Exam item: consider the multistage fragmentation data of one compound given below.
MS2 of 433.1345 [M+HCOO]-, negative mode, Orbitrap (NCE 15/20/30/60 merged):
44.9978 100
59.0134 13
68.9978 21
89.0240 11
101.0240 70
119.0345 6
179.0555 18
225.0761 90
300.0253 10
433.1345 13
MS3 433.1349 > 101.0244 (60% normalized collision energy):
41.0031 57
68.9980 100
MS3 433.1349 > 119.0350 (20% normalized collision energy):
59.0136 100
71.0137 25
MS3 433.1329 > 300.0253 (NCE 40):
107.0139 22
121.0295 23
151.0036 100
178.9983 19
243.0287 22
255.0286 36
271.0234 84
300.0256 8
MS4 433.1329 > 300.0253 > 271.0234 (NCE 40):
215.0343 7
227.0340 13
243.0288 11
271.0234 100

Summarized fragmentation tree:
C18H25O12- -(C14H20O9)-> C4H5O3-
C18H25O12- -(C14H18O8)-> C4H7O4-
- Deduce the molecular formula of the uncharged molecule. C17H24O10
- Identify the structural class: Lipids and lipid-like molecules > Prenol lipids > Terpene glycosides
- Biosynthesis-based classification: Terpenoids > Monoterpenoids > Iridoids monoterpenoids
- Identify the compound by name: Verbenalin
- Elucidated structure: COC(=O)C1=COC(OC2OC(CO)C(O)C(O)C2O)C2C(C)CC(=O)C12
- Name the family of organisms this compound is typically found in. Verbenaceae
